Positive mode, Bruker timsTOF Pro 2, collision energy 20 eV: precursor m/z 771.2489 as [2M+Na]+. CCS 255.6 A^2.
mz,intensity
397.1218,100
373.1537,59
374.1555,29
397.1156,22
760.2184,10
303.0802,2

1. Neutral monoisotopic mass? 374.1300
2. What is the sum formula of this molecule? C19H22N2O4S
